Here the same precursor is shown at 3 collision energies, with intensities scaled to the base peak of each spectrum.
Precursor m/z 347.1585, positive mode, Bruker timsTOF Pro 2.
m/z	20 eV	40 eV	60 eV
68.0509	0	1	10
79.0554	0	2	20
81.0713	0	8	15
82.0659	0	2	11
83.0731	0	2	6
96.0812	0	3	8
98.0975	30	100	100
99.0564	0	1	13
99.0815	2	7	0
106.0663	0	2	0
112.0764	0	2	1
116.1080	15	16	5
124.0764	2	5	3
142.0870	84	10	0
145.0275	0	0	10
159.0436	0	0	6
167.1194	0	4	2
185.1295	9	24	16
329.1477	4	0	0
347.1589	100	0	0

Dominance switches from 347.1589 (C16H22F3N2O3+) to 98.0975 (C6H12N+) across the collision energy range.
- Which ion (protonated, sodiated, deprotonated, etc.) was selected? [M+H]+
- Peak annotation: 185.1295 C9H17N2O2+; 145.0275 C9H5O2+; 142.0870 C7H12NO2+; 116.1080 C6H14NO+; 99.0564 C4H7N2O+; 98.0975 C6H12N+; 82.0659 C5H8N+; 81.0713 C6H9+
- Formula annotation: C16H21F3N2O3
- Translate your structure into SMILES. c1(OCCNC(=O)N2CCC(C(C)O)C2)ccc(C(F)(F)F)cc1
